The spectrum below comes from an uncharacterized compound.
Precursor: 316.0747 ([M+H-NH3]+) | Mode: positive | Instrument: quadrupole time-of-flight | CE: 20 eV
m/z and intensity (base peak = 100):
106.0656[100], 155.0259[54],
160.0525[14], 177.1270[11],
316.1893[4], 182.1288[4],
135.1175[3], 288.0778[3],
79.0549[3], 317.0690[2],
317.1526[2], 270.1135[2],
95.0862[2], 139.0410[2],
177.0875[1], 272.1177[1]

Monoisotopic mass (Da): 332.0928. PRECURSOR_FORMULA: C17H15ClNO3+. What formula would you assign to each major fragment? 155.0259 C8H8ClO+, 106.0656 C7H8N+. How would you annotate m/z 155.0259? C8H8ClO+. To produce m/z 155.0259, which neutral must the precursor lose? C9H7NO2. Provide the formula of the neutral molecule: C17H17ClN2O3. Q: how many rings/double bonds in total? 10. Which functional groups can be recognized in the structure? amide; methoxy; benzene ring; aryl chloride. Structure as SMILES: COc1ccc(Cl)cc1CC(=O)NC(C(N)=O)c1ccccc1.
